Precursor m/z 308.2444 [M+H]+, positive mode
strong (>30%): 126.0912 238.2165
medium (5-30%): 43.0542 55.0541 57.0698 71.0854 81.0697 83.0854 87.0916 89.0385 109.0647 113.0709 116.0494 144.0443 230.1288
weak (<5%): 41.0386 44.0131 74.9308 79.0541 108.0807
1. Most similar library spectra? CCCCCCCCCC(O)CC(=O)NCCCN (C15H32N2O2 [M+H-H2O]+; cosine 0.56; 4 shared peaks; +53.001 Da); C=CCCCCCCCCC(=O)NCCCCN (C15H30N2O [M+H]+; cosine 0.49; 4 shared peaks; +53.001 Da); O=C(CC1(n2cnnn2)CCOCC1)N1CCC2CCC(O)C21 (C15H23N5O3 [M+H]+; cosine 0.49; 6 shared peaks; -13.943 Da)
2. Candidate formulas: C16H29N5O (-0.3 ppm), C13H30FN5O2 (-4.0 ppm), C15H33NO5 (+4.1 ppm)
3. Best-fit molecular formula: C16H29N5O
4. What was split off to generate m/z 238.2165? CH2N4
5. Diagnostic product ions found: 57.0698 = butyl cation
6. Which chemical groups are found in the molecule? amide
7. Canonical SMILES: CC(CCCC(C)C)NC(=O)C1(n2cnnn2)CCCCC1
8. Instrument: Orbitrap ID-X, MSn scans merged into one pseudo-MS2
9. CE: NCE 15/20/40/60 merged
